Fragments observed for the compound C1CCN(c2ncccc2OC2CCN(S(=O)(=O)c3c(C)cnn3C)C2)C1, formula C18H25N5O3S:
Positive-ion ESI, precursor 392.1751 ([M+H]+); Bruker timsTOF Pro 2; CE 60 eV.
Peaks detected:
70.065 (6)(C4H8N+) 82.029 (22)(C4H4NO+) 95.037 (9) 109.053 (8) 111.056 (26) 121.040 (11)(C6H5N2O+) 122.061 (10)(C7H8NO+) 123.056 (100)(C6H7N2O+) 135.056 (17)(C7H7N2O+) 159.023 (8) 163.087 (49)(C9H11N2O+) 165.103 (75)(C9H13N2O+).
CCS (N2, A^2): 185.2
